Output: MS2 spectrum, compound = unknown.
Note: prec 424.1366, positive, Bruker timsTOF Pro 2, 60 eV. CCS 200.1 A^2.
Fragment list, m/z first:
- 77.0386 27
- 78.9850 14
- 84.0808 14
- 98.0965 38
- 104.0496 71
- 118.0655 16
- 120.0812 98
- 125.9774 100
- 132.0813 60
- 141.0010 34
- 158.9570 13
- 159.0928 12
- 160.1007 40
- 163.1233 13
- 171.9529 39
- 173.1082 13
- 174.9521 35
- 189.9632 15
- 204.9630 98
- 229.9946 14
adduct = [M+H]+
formula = C19H25N3O4S2
smiles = COC(=O)c1sccc1S(=O)(=O)NCC(C)N1CCN(c2ccccc2)CC1
